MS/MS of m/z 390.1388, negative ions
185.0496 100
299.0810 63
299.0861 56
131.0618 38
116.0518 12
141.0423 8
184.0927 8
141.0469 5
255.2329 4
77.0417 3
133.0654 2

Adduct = [M-H]-
Neutral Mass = 391.1467
Candidate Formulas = C21H21N5OS (-1.5 ppm), C23H22ClN3O (+2.4 ppm), C12H28Cl2FN7S (-7.0 ppm), C14H30ClNO7S (+7.5 ppm); 107 CHNOPSFCl formulas within 10 ppm
Formula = C21H21N5OS
Smiles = N#Cc1ccc(CSc2nnc(N3CCOCC3)n2Cc2ccccc2)cc1
Instrument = Bruker timsTOF Pro 2
Collision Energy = 20/40/60 eV combined
Ccs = 193.9
